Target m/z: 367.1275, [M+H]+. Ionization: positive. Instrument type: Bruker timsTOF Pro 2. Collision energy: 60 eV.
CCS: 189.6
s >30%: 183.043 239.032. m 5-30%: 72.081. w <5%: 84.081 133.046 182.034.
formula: C18H17F3N2O3
smiles: O=C(NCC(=O)N1CCCC1)c1ccc(-c2cccc(C(F)(F)F)c2)o1
